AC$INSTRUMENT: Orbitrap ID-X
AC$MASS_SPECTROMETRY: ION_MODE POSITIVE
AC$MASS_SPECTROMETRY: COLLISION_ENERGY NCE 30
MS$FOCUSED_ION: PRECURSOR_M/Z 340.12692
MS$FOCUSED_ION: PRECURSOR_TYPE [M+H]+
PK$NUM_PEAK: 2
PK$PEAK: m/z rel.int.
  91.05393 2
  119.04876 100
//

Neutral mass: 339.1195. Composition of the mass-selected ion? C16H17F3N3O2+. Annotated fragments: 119.04876 C8H7O+. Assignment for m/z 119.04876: C8H7O+. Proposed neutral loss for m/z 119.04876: C8H10F3N3O. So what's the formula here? C16H16F3N3O2. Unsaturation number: 9. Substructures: amide, benzene ring, piperidine, trifluoromethyl. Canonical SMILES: Cc1ccccc1C(=O)N1CCCC(c2nnc(C(F)(F)F)o2)C1.
